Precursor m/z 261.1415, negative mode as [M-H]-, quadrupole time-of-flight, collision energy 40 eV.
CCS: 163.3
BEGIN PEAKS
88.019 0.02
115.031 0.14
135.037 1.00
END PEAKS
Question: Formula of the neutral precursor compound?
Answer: C15H19FN2O
Question: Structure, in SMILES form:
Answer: CC(C)C(O)C1(CNc2ccc(C#N)cc2F)CC1
